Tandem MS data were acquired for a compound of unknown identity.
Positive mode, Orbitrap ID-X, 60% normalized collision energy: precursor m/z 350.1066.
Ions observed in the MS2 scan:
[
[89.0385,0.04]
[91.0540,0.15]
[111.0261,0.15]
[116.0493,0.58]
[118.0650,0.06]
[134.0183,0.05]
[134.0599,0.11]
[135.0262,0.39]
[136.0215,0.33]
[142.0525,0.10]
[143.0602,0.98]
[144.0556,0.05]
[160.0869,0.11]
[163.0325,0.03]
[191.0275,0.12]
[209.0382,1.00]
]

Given [M+H]+, one obtains M = 350.1066 - 1.0073 = 349.0993 Da.
The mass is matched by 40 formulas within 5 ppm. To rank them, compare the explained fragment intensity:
C18H15N5OS -1.2 ppm, 100%
C15H16FN5O2S -4.4 ppm, 100%
C16H17FN3O3P +0.5 ppm, 75%
C15H13F2N5O3 +1.9 ppm, 75%
C19H16N3O2P +3.8 ppm, 75%
Tie-break: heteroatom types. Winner C18H15N5OS (-1.2 ppm, RDBE 14); runner-up C15H16FN5O2S needs more element kinds.
Interpretation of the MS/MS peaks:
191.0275 C9H7N2OS+, loss of C9H9N3
160.0869 C9H10N3+, loss of C9H6N2OS
143.0602 C9H7N2+, loss of C9H9N3OS
142.0525 C9H6N2+, loss of C9H10N3OS
116.0493 C8H6N+, loss of C10H10N4OS
Identification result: N'-(1H-indol-3-ylmethylene)-3-(5-methyl-2-thienyl)-1H-pyrazole-5-carbohydrazide (C18H15N5OS) with SMILES Cc1ccc(-c2cc(C(=O)NN=Cc3c[nH]c4ccccc34)n[nH]2)s1.
